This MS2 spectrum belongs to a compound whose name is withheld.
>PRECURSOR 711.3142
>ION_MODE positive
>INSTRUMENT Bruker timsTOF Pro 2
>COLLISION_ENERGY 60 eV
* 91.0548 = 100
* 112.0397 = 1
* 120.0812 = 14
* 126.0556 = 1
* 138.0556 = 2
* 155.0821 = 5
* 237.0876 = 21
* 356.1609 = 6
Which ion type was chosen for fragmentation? [2M+H]+. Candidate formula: C19H21N3O4. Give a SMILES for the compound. c1cccc(CN2CC(C(=O)N3CC(c4cc(CO)on4)C3)CC2=O)c1. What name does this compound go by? 1-benzyl-4-{3-[5-(hydroxymethyl)-1,2-oxazol-3-yl]azetidine-1-carbonyl}pyrrolidin-2-one.
